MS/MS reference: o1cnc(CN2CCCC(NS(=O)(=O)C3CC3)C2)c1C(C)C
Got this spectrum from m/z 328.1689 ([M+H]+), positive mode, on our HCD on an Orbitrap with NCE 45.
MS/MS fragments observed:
207.1492[0.040] 205.1005[0.071] 124.0753[1.000] 100.0389[0.042] 97.0644[0.072] 96.0804[0.084] 96.0440[0.063] 84.0804[0.211] 82.0283[0.152] 79.0538[0.055] 69.0695[0.044] 43.0176[0.042]
